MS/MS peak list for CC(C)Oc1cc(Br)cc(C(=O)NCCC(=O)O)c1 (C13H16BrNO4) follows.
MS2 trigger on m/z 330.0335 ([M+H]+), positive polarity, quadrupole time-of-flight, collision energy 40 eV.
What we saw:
[142.950,7]
[170.945,31]
[198.940,100]
[240.987,17]
Collision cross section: 173.9
